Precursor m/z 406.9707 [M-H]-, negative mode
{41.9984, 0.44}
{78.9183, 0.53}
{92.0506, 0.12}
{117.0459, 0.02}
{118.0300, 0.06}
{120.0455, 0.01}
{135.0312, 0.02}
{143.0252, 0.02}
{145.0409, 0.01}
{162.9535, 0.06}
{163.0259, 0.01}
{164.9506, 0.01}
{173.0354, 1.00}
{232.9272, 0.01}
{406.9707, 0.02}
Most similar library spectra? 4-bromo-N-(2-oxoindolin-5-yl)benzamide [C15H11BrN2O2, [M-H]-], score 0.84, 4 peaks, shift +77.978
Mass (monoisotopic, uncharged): 407.9779
Determine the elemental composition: C16H13BrN2O4S
What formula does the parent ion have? C16H12BrN2O4S-
Key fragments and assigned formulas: 173.0354 C9H5N2O2-, 118.0300 C7H4NO-, 92.0506 C6H6N-, 78.9183 Br-, 41.9984 CNO-
Predicted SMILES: CS(=O)(=O)c1ccc(Br)c(C(=O)Nc2ccc3c(c2)C(=O)NC3)c1
MS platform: Orbitrap ID-X, MSn scans merged into one pseudo-MS2
CE: stepped or merged NCE 20/30/40/60
